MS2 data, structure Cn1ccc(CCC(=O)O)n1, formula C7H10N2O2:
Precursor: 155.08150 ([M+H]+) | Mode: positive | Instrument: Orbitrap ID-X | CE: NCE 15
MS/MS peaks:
155.08147 15
137.07086 100
109.07584 12
95.06015 14
